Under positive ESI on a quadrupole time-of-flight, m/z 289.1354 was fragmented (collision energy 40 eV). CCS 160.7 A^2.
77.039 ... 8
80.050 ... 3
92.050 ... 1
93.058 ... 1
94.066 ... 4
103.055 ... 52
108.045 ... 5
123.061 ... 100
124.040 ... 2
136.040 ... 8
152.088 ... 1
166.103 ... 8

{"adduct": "[M+H]+", "formula": "C16H17FN2O2", "fragments": "166.103 C10H13FN+; 136.040 C7H6NO2+; 123.061 C8H8F+; 108.045 C6H6NO+; 103.055 C8H7+; 94.066 C6H8N+; 80.050 C5H6N+; 77.039 C6H5+", "smiles": "CN(CCc1ccc(F)cc1)Cc1ncccc1C(=O)O"}
